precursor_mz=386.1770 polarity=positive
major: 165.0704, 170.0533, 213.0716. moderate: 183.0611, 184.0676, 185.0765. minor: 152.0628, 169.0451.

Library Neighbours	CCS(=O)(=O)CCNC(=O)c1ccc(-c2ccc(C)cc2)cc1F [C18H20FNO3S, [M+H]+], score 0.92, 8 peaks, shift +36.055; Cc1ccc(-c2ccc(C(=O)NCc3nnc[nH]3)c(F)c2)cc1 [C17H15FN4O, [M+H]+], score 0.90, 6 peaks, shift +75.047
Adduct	[M+H]+
Neutral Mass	385.1689
Formula	C22H24FNO4
Fragments	213.0716 C14H10FO+; 185.0765 C13H10F+; 184.0676 C13H9F+; 183.0611 C13H8F+; 170.0533 C12H7F+; 165.0704 C13H9+
Groups	carboxylic acid; amide; benzene ring; aryl fluoride
Name	3-(1-{3-fluoro-4'-methyl-[1,1'-biphenyl]-4-yl}-N-(oxan-4-yl)formamido)propanoic acid
Smiles	Fc1cc(-c2ccc(C)cc2)ccc1C(=O)N(CCC(=O)O)C1CCOCC1
Instrument	Bruker timsTOF Pro 2
Collision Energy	60 eV
Ccs	195.5
